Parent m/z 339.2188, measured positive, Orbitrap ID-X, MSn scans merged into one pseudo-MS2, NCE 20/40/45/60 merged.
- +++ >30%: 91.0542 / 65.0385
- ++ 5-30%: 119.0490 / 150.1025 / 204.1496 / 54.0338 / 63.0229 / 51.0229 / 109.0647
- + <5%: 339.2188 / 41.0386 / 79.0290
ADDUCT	[M+H]+
NEUTRAL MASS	338.2107
CANDIDATE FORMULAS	C17H35FOS2 (+0.6 ppm), C17H27FN4O2 (-0.8 ppm), C18H31N2O2P (-2.3 ppm), C20H26N4O (+2.5 ppm), C16H34O5S (-3.5 ppm); 13 CHNOPSFCl formulas within 5 ppm
FORMULA	C20H26N4O
SMILES	Cc1ccccc1C(=O)NC1CCN(c2ccnc(C(C)C)n2)CC1
